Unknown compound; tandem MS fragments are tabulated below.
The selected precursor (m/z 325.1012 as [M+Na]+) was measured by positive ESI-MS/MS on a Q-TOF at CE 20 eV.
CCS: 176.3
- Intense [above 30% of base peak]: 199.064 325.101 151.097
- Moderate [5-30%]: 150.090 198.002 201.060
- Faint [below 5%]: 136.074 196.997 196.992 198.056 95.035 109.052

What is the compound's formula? C13H22N2O2S2
Structure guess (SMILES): CCc1nc(CS(=O)C(C)C(=O)NCC(C)C)cs1
